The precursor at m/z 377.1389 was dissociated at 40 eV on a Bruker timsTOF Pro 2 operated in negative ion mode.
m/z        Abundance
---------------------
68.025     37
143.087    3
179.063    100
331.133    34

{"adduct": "[M+HCOO]-", "candidate_formulas": "C17H21ClN4O (+0.9 ppm), C20H19F3O (+5.7 ppm), C10H15F3N10 (-7.9 ppm); 60 CHNOPSFCl formulas within 10 ppm", "formula": "C17H21ClN4O", "neutral_losses": "CH2O2 (formic acid from the adduct) to 331.133", "smiles": "O=C(CCn1cncn1)NCC1(c2cccc(Cl)c2)CCCC1"}
